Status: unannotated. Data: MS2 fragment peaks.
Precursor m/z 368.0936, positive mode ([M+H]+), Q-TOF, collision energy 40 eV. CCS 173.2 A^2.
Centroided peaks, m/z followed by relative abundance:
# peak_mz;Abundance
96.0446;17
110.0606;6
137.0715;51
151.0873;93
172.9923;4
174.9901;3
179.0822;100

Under [M+H]+, neutral M equals 368.0936 - 1.0073 = 367.0863 Da.
Formula: C17H19Cl2N3O2, +2.4 ppm, RDBE 9 (one of 130 candidates at 10 ppm).
Peak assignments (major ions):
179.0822 C9H11N2O2+, loss of C8H9Cl2N
172.9923 C8H7Cl2+, loss of C9H13N3O2
151.0873 C8H11N2O+, loss of C9H9Cl2NO
137.0715 C7H9N2O+, loss of C10H11Cl2NO
96.0446 C5H6NO+, loss of C12H14Cl2N2O
Confirmed: Cc1nc(C)c(CCC(=O)NCCc2ccc(Cl)cc2Cl)c(=O)[nH]1 (C17H19Cl2N3O2).
